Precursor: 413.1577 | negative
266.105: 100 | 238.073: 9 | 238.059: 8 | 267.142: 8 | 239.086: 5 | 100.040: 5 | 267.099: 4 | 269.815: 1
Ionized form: [M+HCOO]-. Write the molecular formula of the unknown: C18H20N6O3. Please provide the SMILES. CC(=O)N1CC(O)CC1c1nc(-c2ccc(-n3nc(C)cc3C)nc2)no1. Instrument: Bruker timsTOF Pro 2. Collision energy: 40 eV. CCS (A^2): 285.1.
